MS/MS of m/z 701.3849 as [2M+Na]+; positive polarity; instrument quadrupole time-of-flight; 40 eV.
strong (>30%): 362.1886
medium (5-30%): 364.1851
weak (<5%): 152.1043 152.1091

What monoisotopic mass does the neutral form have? 339.1980. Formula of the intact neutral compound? C17H29N3O2S. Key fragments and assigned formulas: 152.1043 C7H15NNaO+. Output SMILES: CN(CC1CCCC1O)C(=O)NCCc1csc(C(C)(C)C)n1.
